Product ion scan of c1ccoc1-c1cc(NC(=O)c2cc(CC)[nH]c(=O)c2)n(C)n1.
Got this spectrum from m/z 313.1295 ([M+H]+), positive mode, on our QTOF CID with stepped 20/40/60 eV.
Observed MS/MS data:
77.038 | 119; 79.054 | 142; 94.065 | 102; 104.049 | 21; 119.060 | 46; 122.060 | 230; 136.087 | 24; 150.055 | 187; 162.066 | 25; 164.082 | 76; 165.066 | 38; 285.135 | 54; 313.130 | 1000
